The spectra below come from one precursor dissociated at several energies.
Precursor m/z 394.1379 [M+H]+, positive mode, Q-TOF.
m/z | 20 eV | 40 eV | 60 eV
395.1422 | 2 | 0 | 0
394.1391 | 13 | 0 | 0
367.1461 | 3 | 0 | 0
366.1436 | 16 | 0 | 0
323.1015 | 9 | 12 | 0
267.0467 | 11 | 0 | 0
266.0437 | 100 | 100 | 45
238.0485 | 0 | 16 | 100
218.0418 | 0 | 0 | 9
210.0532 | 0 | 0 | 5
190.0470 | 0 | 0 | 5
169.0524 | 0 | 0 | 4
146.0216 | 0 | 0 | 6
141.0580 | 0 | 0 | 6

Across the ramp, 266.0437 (C13H7F3NO2+) is the base peak at the low end and 238.0485 (C12H7F3NO+) at the high end.
FORMULA	C19H18F3N3O3
SMILES	CC1C(=O)NCCCN1C(=O)c1ccc(Oc2ccc(C(F)(F)F)cn2)cc1
